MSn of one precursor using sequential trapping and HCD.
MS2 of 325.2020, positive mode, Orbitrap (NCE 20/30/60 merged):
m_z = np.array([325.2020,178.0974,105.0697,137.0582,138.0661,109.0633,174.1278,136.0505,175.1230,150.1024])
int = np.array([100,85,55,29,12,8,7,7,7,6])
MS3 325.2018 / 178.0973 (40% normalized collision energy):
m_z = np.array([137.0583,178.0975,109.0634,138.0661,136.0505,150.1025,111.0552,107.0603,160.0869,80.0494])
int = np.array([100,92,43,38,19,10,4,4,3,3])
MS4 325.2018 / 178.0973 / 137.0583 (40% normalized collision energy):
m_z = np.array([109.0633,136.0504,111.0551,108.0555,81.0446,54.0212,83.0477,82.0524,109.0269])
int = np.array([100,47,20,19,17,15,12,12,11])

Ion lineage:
C19H25N4O+, minus C10H13N gives C9H12N3O+, minus C3H5 gives C6H7N3O+
adduct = [M+H]+
formula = C19H24N4O
name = 1-cyclopropyl-3-[4-(2-phenylethyl)piperazin-1-yl]-1,2-dihydropyrazin-2-one
smiles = O=c1c(N2CCN(CCc3ccccc3)CC2)nccn1C1CC1
